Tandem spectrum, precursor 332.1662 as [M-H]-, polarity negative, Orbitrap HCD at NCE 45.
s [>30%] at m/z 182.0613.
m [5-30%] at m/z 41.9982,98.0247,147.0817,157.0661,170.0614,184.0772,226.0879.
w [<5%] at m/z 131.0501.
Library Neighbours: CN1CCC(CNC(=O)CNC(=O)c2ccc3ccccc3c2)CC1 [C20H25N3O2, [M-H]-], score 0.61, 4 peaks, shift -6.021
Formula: C22H23NO2
Precursor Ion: C22H22NO2-
Smiles: c1cc(C(=O)NCC(C)(O)CCc2ccccc2)c2ccccc2c1
